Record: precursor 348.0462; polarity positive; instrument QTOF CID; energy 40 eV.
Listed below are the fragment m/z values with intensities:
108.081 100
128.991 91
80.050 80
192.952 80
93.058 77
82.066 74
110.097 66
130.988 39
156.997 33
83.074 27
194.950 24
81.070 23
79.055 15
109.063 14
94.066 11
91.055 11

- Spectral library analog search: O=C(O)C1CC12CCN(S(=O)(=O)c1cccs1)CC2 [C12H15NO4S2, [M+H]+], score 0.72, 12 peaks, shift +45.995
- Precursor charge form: [M+H]+
- Formula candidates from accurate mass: C10H5F4N7O3 (-0.2 ppm), C14H15ClFNO4S (-1.5 ppm), C9H15ClF5NO3S (+2.3 ppm), C13H12F3N3OS2 (+4.4 ppm); 111 CHNOPSFCl formulas within 10 ppm
- what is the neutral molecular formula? C14H15ClFNO4S
- Identify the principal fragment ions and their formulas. 192.952 C6H3ClFO2S+, 128.991 C6H3ClF+, 93.058 C6H7N+, 82.066 C5H8N+, 80.050 C5H6N+
- Please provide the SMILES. O=C(O)C1CC12CCN(S(=O)(=O)c1cc(F)ccc1Cl)CC2
